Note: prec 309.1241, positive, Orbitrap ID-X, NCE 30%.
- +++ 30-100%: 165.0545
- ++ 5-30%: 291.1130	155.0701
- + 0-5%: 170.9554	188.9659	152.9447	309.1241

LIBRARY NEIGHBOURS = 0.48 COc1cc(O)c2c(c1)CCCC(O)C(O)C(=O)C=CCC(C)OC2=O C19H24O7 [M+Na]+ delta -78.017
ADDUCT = [M+H]+
CANDIDATE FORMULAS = C13H19F3N2OS (-0.6 ppm), C7H19ClF2N6O3 (-2.3 ppm), C18H16N2O3 (+2.4 ppm), C15H23ClF2S (-2.9 ppm), C16H21O4P (-3.0 ppm); 23 CHNOPSFCl formulas within 5 ppm
FORMULA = C18H16N2O3
FRAGMENTS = 291.1130 C18H15N2O2+; 165.0545 C9H9O3+
SMILES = O(C)c1cc(OC)cc(C(=O)Nc2cccc3cccnc23)c1
